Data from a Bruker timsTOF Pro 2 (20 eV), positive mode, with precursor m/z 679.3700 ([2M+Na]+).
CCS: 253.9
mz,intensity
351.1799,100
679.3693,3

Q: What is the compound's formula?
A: C18H24N4O2
Q: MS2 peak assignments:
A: 351.1799 C18H24N4NaO2+
Q: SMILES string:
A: Cn1ccnc(N2CCCC(NC(=O)C3CC4C=CC3C4)C2)c1=O
